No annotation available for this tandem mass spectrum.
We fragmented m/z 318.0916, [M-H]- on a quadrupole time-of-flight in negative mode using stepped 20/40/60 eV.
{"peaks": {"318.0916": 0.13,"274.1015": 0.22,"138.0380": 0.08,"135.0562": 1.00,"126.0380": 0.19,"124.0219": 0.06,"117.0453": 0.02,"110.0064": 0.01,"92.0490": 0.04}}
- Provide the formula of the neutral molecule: C15H17N3O3S
- Proposed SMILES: CCc1cnc(CCNC(=O)c2ccc(C(=O)O)c(C)n2)s1
